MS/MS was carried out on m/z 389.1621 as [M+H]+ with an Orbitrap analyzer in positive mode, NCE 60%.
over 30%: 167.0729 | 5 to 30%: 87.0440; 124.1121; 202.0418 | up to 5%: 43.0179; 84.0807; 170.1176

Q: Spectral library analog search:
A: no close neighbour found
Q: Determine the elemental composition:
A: C21H25ClN2O3
Q: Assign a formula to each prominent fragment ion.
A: 202.0418 C12H9ClN+; 167.0729 C12H9N+; 124.1121 C8H14N+; 87.0440 C4H7O2+; 84.0807 C5H10N+
Q: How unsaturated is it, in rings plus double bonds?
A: 10
Q: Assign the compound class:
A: Benzylethers
Q: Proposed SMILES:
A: O=C(O)CCCN1CCC(OC(c2ccc(Cl)cc2)c2ccccn2)CC1
Q: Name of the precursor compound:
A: Bepotastine
